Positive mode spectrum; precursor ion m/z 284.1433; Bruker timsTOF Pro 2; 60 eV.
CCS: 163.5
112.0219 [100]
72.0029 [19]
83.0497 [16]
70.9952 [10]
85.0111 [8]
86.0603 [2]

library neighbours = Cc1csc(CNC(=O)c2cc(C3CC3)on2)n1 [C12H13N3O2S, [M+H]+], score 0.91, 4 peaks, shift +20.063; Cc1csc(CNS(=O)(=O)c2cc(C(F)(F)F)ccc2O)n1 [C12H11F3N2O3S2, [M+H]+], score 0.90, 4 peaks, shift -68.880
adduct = [M+H]+
candidate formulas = C10H22FN3O3S (-2.0 ppm), C13H21N3O2S (+2.0 ppm), C8H16F3N7O (-2.9 ppm), C12H23ClFNO3 (+3.4 ppm), C10H25N3O2S2 (-9.9 ppm); 20 CHNOPSFCl formulas within 10 ppm
formula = C13H21N3O2S
precursor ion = C13H22N3O2S+
smiles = CCN(CC1CCOC1)C(=O)NCc1nc(C)cs1
